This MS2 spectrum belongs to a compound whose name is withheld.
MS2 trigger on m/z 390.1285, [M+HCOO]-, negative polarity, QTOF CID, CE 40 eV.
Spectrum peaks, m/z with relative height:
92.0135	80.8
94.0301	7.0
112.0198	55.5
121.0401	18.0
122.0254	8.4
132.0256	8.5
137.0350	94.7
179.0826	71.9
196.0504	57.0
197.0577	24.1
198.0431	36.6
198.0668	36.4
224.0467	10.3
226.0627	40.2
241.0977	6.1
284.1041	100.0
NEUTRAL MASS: 345.1300
FORMULA: C15H18F3N3O3
SMILES: CC(C)Oc1ncccc1C(=O)N1CC(C(N)=O)C(C(F)(F)F)C1
